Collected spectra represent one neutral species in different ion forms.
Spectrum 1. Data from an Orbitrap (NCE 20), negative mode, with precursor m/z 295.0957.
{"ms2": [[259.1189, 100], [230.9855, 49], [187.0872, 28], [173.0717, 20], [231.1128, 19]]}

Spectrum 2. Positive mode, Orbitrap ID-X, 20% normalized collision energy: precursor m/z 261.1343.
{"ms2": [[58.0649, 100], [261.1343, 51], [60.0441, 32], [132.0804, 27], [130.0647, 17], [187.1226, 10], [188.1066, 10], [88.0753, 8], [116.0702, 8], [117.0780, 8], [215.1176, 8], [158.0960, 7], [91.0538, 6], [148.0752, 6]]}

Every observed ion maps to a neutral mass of 260.1263 from 295.0957 as [M+Cl]-; 260.1270 from 261.1343 as [M+H]+.
{"formula": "C13H16N4O2", "fragments": "from the [M+H]+ precursor, 116.0702 C5H10NO2+, 88.0753 C4H10NO+, 60.0441 C2H6NO+, 58.0649 C3H8N+", "smiles": "CC(O)CNC(=O)Cn1cc(-c2ccccc2)nn1"}
